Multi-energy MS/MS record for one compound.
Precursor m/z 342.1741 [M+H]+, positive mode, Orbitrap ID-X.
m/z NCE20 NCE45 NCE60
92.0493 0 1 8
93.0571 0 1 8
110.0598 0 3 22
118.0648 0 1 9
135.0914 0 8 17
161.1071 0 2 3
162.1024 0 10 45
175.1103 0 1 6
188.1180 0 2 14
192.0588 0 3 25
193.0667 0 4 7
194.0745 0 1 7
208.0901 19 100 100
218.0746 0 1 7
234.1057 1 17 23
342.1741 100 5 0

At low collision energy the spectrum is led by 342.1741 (C18H24N5S+); at high energy, 208.0901 (C10H14N3S+) takes over.
{"formula": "C18H23N5S", "smiles": "n1c(N2CCN(Cc3ccccn3)CC2)cc(C2CC2)nc1SC"}
